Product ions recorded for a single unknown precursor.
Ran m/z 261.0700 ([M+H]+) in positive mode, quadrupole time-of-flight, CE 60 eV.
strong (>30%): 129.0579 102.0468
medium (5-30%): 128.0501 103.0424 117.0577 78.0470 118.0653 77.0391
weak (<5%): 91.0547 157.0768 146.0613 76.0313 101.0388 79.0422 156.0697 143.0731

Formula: C13H12N2O2S
Groups: sulfonamide, benzene ring, pyridine, alkyne
Smiles: C#CCN(C)S(=O)(=O)c1cccc2cnccc12
